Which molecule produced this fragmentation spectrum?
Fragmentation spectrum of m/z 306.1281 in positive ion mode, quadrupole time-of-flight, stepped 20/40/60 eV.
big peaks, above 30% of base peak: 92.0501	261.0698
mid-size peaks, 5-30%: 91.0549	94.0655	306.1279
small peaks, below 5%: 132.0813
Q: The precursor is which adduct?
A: [M+H]+
Q: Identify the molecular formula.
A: C15H19N3O2S
Q: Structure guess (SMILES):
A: CN(C)S(=O)(=O)c1ccccc1CNCc1cccnc1
